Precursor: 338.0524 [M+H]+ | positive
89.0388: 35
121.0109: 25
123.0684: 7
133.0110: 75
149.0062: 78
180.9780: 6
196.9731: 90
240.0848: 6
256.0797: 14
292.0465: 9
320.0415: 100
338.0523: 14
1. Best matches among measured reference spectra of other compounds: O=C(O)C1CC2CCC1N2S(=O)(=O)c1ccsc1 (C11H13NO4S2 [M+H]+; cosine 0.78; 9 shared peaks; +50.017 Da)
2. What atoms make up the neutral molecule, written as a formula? C15H15NO4S2
3. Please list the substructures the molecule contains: carboxylic acid, sulfonamide, benzene ring, pyrrolidine, thiophene
4. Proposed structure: C1C(C(=O)O)C2CCC1N2S(=O)(=O)c1csc2ccccc12
5. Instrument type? Bruker timsTOF Pro 2
6. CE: stepped 20/40/60 eV
7. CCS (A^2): 166.3
